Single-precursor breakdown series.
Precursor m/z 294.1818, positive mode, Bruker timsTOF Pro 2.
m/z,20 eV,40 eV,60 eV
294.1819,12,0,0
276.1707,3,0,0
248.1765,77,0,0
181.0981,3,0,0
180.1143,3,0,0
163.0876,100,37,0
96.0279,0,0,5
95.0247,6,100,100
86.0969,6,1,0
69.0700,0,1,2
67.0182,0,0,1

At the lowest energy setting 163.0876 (C9H11N2O+) is the base peak; at the highest, 95.0247 (C4H3N2O+) is.
Adduct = [M+H]+
Fragments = 248.1765 C14H22N3O+, 163.0876 C9H11N2O+, 95.0247 C4H3N2O+
Formula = C15H23N3O3
Smiles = CC(C)CC(NC(=O)c1ccn(C2CCCC2)n1)C(=O)O
